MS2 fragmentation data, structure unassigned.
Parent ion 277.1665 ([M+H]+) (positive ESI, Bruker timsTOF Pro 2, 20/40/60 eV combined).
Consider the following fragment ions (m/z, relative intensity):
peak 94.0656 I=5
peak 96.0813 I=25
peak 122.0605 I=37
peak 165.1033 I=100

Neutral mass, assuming [M+H]+: 277.1665 - 1.0073 = 276.1592 Da.
Accurate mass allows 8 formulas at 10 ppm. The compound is C14H20N4O2 (+2.2 ppm, 7 rings plus double bonds).
Formulas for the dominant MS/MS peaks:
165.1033 C9H13N2O+, loss of C5H8N2O
122.0605 C7H8NO+, loss of C7H13N3O
96.0813 C6H10N+, loss of C8H11N3O2
94.0656 C6H8N+, loss of C8H13N3O2
These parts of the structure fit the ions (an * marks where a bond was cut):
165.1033 *CN1CCC(c2ncco2)CC1
96.0813 *CN1CCC(*)CC1
94.0656 *CN1CCC(*)CC1
Record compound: 4-(1,3-oxazol-2-yl)-1-{[3-(propan-2-yl)-1,2,4-oxadiazol-5-yl]methyl}piperidine [C14H20N4O2] CC(C)c1noc(CN2CCC(c3ncco3)CC2)n1
